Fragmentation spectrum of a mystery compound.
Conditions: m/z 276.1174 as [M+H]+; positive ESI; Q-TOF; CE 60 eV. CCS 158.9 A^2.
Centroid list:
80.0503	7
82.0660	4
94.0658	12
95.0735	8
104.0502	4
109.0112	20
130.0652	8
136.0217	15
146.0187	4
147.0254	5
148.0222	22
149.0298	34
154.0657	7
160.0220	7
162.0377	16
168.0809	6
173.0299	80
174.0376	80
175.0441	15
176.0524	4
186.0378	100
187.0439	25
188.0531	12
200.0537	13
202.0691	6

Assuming [M+H]+, what neutral mass results? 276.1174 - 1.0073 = 275.1101 Da.
Accurate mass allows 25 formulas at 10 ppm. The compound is C14H17N3OS (+3.2 ppm, 8 rings plus double bonds).
Peak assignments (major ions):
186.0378 C11H8NS+, loss of C3H10N2O
174.0376 C10H8NS+, loss of C4H10N2O
173.0299 C10H7NS+, loss of C4H11N2O
149.0298 C8H7NS+, loss of C6H11N2O
148.0222 C8H6NS+, loss of C6H12N2O
Substructures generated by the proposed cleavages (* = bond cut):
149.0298 *C(*)c1nc2ccccc2s1
148.0222 *C(*)c1nc2ccccc2s1
The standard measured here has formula C14H17N3OS and structure C(=O)(NC)N1CCC(c2nc3ccccc3s2)CC1.
